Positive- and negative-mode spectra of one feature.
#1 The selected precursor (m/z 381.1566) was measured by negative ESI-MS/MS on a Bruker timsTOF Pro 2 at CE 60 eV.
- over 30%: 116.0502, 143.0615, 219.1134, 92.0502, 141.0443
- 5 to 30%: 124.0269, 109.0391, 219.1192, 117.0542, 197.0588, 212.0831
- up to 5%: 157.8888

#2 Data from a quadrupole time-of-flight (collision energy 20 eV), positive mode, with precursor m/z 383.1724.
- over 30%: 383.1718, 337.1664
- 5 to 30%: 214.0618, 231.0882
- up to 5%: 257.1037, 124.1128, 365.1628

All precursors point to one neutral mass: 382.1639 from 381.1566 as [M-H]-, 382.1651 from 383.1724 as [M+H]+.
Predicted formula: C20H22N4O4
Assigned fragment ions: from the [M-H]- precursor, 212.0831 C12H10N3O-; 143.0615 C9H7N2-; 141.0443 C9H5N2-; 116.0502 C8H6N-; 92.0502 C6H6N-
Write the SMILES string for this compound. NC(=O)c1cc(C(=O)N2C(C(=O)O)CC3CCCCC32)nn1-c1ccccc1
